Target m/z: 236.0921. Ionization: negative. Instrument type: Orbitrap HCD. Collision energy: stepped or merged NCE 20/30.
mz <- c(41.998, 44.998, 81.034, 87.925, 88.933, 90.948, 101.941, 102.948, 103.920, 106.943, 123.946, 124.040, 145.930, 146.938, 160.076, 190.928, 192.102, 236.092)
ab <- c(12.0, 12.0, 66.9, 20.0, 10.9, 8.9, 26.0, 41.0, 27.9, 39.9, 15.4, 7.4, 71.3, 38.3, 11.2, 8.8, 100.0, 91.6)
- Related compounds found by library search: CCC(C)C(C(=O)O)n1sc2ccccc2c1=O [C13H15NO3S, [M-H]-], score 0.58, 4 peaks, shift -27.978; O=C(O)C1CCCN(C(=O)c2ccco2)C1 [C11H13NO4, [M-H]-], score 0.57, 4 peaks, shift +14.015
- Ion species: [M-H]-
- Top-ranked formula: C12H15NO4
- Interpreted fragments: 192.102 C11H14NO2-; 81.034 C5H5O-; 41.998 CNO-
- Diagnostic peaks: 41.998 = cyanate
- Structure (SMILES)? OC(=O)C1(C)CCN(C(=O)c2ccc(C)o2)C1
